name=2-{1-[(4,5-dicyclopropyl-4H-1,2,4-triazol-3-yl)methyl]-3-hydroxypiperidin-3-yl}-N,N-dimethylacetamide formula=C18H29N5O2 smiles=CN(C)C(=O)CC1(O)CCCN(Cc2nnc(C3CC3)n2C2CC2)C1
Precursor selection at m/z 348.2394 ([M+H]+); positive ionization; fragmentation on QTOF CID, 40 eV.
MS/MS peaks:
96.0814 (194, C6H10N+), 108.0812 (43, C7H10N+), 112.0764 (220, C6H10NO+), 136.0763 (385, C8H10NO+), 140.1077 (46, C8H14NO+), 150.1037 (35, C8H12N3+), 152.1076 (43, C9H14NO+), 153.1037 (46, C8H13N2O+), 154.0869 (82, C8H12NO2+), 169.1342 (242, C9H17N2O+), 181.1342 (906, C10H17N2O+), 199.1446 (999, C10H19N2O2+)
